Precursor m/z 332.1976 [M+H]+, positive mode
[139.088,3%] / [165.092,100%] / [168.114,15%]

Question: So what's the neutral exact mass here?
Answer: 331.1896
Question: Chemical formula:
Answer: C18H25N3O3
Question: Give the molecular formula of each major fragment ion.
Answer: 168.114 C8H14N3O+, 165.092 C10H13O2+, 139.088 C7H11N2O+
Question: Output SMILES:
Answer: COc1ccc(C(C)NCC2CCOC2c2ncc[nH]2)cc1OC
Question: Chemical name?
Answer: [1-(3,4-dimethoxyphenyl)ethyl]({[(2R,3S)-2-(1H-imidazol-2-yl)oxolan-3-yl]methyl})amine
Question: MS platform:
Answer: Bruker timsTOF Pro 2
Question: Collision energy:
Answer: 20 eV
Question: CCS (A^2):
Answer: 180.6
